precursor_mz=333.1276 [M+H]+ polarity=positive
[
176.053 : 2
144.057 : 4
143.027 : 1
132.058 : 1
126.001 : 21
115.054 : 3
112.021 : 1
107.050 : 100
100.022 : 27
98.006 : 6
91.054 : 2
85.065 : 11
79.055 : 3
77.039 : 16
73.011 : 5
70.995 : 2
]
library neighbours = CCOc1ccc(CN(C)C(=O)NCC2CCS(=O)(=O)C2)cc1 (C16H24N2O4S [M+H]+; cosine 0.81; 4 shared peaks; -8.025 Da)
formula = C17H20N2O3S
smiles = O1CCCC1COc1ccc(CNC(=O)c2scnc2C)cc1
instrument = Bruker timsTOF Pro 2
collision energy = 60 eV
ccs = 169.5
